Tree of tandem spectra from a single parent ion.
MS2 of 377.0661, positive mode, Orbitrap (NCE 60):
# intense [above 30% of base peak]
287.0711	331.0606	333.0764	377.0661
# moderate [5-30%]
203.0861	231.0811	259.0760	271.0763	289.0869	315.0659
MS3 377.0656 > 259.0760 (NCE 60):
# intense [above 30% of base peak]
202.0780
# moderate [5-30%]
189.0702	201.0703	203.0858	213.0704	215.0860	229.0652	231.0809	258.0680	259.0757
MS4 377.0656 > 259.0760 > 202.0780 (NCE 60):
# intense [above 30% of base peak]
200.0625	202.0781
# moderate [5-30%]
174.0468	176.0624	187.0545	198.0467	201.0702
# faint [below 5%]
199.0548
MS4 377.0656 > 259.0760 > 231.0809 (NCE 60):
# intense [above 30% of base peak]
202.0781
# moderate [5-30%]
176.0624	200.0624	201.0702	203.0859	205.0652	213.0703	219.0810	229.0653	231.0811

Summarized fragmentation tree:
C21H13O7+ -(C3H2O5)-> C18H11O2+ -(CO)-> C17H11O+
1. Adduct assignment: [M+H]+
2. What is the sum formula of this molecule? C21H12O7
3. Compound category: Benzopyrans / 1-benzopyrans
4. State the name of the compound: 5-Carboxyfluorescein
5. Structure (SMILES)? O=C(O)c1ccc2c(c1)C(=O)OC21c2ccc(O)cc2Oc2cc(O)ccc21
